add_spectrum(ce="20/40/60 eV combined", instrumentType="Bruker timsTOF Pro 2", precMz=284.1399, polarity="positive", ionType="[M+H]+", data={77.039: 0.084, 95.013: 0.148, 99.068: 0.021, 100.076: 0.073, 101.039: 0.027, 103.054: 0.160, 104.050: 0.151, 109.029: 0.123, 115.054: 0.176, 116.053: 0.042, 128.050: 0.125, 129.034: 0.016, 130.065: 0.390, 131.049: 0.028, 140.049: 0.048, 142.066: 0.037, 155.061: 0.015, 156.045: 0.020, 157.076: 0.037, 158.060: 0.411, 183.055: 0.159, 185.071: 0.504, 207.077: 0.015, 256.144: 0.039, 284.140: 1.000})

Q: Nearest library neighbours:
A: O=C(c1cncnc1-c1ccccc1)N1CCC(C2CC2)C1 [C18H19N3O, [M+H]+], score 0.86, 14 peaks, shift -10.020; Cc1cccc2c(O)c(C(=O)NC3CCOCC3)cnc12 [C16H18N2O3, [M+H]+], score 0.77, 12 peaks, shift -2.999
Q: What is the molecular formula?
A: C16H17N3O2
Q: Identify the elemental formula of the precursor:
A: C16H18N3O2+
Q: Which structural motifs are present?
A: amide; benzene ring; morpholine; pyrimidine
Q: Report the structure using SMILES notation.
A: CC1CN(C(=O)c2cncnc2-c2ccccc2)CCO1
